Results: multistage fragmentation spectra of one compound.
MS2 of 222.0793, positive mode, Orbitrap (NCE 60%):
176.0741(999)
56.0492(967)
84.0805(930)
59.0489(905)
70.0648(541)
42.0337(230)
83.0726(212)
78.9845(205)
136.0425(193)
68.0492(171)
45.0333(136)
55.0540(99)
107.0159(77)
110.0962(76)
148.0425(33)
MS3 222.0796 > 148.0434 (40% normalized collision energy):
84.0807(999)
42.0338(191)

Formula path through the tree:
C8H16NO4S+ -(C3H6O2)-> C5H10NO2S+
Precursor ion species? [M+H]+
What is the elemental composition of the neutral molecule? C8H15NO4S
Which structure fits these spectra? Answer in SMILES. C(C)(C)(C(=O)O)N1CCS(=O)(=O)CC1
